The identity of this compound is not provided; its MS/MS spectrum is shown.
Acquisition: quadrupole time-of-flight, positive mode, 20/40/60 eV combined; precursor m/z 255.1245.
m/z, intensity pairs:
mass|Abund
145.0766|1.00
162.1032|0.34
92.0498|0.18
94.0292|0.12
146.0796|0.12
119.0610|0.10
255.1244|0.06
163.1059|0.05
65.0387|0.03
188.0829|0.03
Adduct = [M+H]+
Formula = C14H14N4O
Name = N-[1-(1H-1,3-benzodiazol-2-yl)ethyl]-1H-pyrrole-2-carboxamide
Smiles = C(C)(NC(=O)c1ccc[nH]1)c1nc2ccccc2[nH]1
